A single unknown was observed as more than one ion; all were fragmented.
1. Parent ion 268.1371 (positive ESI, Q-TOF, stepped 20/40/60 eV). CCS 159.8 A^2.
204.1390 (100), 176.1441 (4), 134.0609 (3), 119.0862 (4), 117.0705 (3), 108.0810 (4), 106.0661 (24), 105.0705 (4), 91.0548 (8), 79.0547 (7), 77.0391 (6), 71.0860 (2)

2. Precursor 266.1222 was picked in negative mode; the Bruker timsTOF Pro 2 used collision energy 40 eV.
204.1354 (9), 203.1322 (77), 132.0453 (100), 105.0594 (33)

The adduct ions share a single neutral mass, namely 267.1298 from 268.1371 as [M+H]+, 267.1295 from 266.1222 as [M-H]-.
{"formula": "C14H21NO2S", "fragments": "from the [M-H]- precursor, 203.1322 C13H17NO-; 132.0453 C8H6NO-; 105.0594 C7H7N-", "smiles": "CCC(CC)C(=O)Nc1cccc(CS(C)=O)c1"}
